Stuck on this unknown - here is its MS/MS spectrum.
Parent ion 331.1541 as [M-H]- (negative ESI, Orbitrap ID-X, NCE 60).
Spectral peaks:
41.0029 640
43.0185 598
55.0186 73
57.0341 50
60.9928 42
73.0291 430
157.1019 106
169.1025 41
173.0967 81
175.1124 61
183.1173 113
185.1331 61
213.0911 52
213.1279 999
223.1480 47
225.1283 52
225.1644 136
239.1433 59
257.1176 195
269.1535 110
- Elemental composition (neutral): C19H24O5
- Predicted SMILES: O1C(=O)C2(C)C(O)CCC13C1CCC4CC1(CC4=C)C(C(=O)O)C32
- Record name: Gibberellin A4
